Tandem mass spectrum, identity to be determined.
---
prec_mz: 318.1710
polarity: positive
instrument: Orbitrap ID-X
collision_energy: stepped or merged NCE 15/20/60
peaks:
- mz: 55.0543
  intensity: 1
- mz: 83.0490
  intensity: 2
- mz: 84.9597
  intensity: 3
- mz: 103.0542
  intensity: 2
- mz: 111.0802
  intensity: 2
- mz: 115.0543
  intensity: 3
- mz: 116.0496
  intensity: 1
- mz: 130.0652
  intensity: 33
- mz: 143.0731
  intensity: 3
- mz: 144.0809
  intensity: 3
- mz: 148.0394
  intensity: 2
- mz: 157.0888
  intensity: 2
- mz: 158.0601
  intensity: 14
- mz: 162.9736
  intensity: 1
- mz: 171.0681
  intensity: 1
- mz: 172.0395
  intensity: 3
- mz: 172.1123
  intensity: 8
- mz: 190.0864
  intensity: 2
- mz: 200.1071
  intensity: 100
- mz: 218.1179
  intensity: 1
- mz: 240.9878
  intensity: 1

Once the [M+H]+ adduct is accounted for, M = 318.1710 - 1.0073 = 317.1637 Da.
14 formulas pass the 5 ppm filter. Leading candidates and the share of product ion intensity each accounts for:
C9H25FN5O4P +2.9 ppm, 71%
C18H23NO4 +3.2 ppm, 97%
C8H21F2N7O4 +4.5 ppm, 63%
C16H20FN5O -4.6 ppm, 93%
m/z 172.0395 cannot arise from C16H20FN5O, but from C18H23NO4 it is readily C10H6NO2+.
We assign C18H23NO4, which fits the MS/MS peaks best (+3.2 ppm; RDBE = 8).
Proposed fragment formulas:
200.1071 C13H14NO+, loss of C5H10O3
172.1123 C12H14N+, loss of C6H10O4
158.0601 C10H8NO+, loss of C8H16O3
144.0809 C10H10N+, loss of C8H14O4
143.0731 C10H9N+, loss of C8H15O4
130.0652 C9H8N+, loss of C9H16O4
Fragment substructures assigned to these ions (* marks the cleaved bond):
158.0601 *C(=O)N(CCC)c1ccccc1*
130.0652 *c1ccccc1N(*)CCC
To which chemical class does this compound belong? Organoheterocyclic compounds > Indoles and derivatives
Pretty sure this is CCCN1C(=O)C(O)(C2COC(C)(C)CC2=O)c2ccccc21 - formula checks out as C18H23NO4.
